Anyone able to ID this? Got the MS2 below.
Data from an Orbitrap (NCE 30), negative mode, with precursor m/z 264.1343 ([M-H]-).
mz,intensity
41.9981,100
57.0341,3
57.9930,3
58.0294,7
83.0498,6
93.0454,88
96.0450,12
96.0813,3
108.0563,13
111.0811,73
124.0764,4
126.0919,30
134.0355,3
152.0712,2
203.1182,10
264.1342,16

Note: [M-H]- assumed; M = 264.1343 + 1.0073 = 265.1416 Da.
The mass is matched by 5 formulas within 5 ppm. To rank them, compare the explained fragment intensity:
C13H19N3O3 -4.0 ppm, 100%
C7H20N7O2P -0.1 ppm, 96%
C8H20ClN7O -0.8 ppm, 67%
C11H21F2N3S -3.2 ppm, 29%
C13H22ClF2N +2.6 ppm, 1%
The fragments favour C13H19N3O3 (-4.0 ppm; RDBE 6).
Can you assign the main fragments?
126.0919 C7H12NO-, loss of C6H6N2O2
111.0811 C7H11O-, loss of C6H7N3O2
96.0450 C5H6NO-, loss of C8H12N2O2
93.0454 C5H5N2-, loss of C8H13NO3
41.9981 CNO-, loss of C12H18N2O2; cyanate
Cleavage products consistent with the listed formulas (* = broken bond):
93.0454 *Nc1cccnc1
Class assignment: Organoheterocyclic compounds > Pyridines and derivatives
Spectrum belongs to pyroxamide (C13H19N3O3); structure given as N(C(=O)CCCCCCC(=O)NO)c1cccnc1.
